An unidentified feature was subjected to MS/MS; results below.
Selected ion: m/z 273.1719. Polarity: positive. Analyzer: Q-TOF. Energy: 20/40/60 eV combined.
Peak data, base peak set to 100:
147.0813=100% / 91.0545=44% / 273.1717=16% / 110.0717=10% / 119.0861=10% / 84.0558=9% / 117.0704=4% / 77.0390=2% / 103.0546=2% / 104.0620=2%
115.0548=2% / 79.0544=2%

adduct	[M+H]+
neutral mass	272.1637
precursor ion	C15H21N4O+
diagnostic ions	91.0545 = benzyl/tropylium, 77.0390 = phenyl
formula	C15H20N4O
rdbe	8
smiles	CCCc1ccc(C(=O)NC(C)c2nncn2C)cc1
